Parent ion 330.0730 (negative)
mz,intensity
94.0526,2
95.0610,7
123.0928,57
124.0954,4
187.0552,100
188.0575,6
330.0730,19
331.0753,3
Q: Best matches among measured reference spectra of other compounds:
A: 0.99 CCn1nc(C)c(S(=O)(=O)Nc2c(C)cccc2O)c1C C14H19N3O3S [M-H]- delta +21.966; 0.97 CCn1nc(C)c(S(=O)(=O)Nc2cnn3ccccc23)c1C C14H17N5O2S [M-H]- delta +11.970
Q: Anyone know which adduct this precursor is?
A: [M-H]-
Q: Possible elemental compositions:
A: C13H15F2N3O3S (+0.2 ppm), C8H19ClN5O5P (-2.9 ppm), C14H16F2NO4P (+5.4 ppm), C15H13F4NO3 (-8.7 ppm); 74 CHNOPSFCl formulas within 10 ppm
Q: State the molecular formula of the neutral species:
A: C13H15F2N3O3S
Q: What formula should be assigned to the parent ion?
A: C13H14F2N3O3S-
Q: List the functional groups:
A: phenol; aniline nitrogen; sulfonamide; benzene ring; pyrazole; aryl fluoride
Q: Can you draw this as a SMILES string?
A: CCn1nc(C)c(S(=O)(=O)Nc2cc(F)cc(F)c2O)c1C
Q: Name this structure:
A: N-(3,5-difluoro-2-hydroxyphenyl)-1-ethyl-3,5-dimethyl-1H-pyrazole-4-sulfonamide
Q: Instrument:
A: Bruker timsTOF Pro 2
Q: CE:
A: stepped 20/40/60 eV
Q: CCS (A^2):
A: 178.5
